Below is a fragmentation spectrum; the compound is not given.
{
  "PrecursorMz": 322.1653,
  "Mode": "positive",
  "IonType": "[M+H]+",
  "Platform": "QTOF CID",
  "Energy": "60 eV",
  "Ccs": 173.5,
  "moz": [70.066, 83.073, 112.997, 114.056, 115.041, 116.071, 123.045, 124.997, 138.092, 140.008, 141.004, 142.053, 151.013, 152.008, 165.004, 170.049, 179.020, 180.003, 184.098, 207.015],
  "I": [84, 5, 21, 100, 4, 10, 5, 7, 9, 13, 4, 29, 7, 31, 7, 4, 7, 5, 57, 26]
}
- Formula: C17H23NO5
- SMILES: CCOc1ccccc1OCCCC(=O)N1CCCC1C(=O)O
